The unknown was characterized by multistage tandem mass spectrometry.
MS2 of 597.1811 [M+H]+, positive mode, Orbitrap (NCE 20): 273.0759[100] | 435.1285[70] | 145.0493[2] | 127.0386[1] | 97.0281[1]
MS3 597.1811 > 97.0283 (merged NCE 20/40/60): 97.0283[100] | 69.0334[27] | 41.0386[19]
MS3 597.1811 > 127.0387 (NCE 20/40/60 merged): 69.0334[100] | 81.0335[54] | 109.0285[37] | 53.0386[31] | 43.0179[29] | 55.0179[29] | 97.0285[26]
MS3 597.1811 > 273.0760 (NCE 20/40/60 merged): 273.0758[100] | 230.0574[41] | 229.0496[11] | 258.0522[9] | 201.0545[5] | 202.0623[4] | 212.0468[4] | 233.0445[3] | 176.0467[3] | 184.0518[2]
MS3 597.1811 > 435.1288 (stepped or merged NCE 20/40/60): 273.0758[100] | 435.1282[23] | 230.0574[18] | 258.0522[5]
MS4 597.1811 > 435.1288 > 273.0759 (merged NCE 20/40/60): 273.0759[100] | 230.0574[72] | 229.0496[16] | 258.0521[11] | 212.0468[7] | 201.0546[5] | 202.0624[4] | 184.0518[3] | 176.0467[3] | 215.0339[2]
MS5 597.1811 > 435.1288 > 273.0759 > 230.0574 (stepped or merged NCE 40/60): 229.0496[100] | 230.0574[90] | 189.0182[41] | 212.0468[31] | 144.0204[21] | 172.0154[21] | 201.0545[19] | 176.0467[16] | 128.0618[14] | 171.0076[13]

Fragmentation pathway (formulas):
C27H33O15+ -(C22H28O13)-> C5H5O2+
C27H33O15+ -(C21H26O12)-> C6H7O3+
C27H33O15+ -(C12H20O10)-> C15H13O5+
C27H33O15+ -(C6H10O5)-> C21H23O10+ -(C6H10O5)-> C15H13O5+ -(C2H3O)-> C13H10O4+
Formula	C27H32O15
Np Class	Polyketides > Xanthones > Methyl xanthones
Smiles	COc1cc(OC2OC(COC3OC(CO)C(O)C(O)C3O)C(O)C(O)C2O)c2c(c1)cc(O)c1c(=O)cc(C)oc12
Name	Isorubrofusarin-6-O-|A-gentiobioside
